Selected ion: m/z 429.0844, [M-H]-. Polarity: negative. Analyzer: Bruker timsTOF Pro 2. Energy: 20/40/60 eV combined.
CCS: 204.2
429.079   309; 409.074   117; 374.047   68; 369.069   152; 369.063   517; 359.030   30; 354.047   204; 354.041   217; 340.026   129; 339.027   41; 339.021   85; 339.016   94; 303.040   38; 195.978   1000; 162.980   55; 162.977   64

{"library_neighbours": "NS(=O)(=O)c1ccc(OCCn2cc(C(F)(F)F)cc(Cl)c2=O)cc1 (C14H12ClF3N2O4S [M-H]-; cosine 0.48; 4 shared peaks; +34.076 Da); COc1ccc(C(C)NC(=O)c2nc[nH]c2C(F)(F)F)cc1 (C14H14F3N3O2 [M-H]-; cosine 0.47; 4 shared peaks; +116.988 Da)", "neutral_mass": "430.0907", "candidate_formulas": "C19H18ClF3N2O4 (+2.2 ppm), C15H25ClFN2O5PS (+5.2 ppm), C23H18F3O3P (-6.7 ppm), C14H27ClF3O5PS (-9.5 ppm); 314 CHNOPSFCl formulas within 10 ppm", "formula": "C19H18ClF3N2O4", "precursor_ion": "C19H17ClF3N2O4-", "smiles": "COc1cc2c(cc1OC)CN(C(=O)Cn1cc(C(F)(F)F)cc(Cl)c1=O)CC2"}
